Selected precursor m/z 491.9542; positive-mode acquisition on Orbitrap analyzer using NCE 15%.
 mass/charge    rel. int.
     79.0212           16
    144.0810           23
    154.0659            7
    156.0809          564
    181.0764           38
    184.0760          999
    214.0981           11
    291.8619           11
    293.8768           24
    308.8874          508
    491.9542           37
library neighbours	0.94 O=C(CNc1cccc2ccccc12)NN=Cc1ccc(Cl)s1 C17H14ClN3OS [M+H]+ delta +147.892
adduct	[M+H]+
formula	C19H15Br2N3O3
groups	amide; phenol; aniline nitrogen; benzene ring; aryl bromide
smiles	O=C(CNc1ccc2ccccc2c1)NN=Cc1cc(Br)c(O)c(Br)c1O
name	Glycine, N-2-naphthalenyl-, 2-[(3,5-dibromo-2,4-dihydroxyphenyl)methylene]hydrazide
